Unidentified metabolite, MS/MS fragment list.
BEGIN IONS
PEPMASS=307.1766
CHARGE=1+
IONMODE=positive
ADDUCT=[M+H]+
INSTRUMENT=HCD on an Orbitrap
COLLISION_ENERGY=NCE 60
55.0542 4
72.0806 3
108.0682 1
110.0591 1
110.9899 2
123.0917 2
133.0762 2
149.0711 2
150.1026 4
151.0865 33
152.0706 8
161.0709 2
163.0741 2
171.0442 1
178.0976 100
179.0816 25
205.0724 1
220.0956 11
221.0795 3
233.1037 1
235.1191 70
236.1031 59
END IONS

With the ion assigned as [M+H]+, the free molecule has mass 307.1766 - 1.0073 = 306.1693.
Q: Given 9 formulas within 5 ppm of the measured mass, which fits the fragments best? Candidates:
C15H22N4O3 +0.4 ppm, 99%
C10H23ClN8O +3.2 ppm, 28%
C9H23N8O2P +3.8 ppm, 42%
best_formula=C15H22N4O3 ppm_error=+0.4 rdbe=7
Fragments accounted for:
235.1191 C11H15N4O2+, loss of C4H8O
178.0976 C9H12N3O+, loss of C6H11NO2
72.0806 C4H10N+, loss of C11H13N3O3
55.0542 C4H7+, loss of C11H16N4O3
The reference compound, CCc1cnc2c(c1NC(CC)CO)c(=O)n(C)c(=O)n2C, has the formula C15H22N4O3.
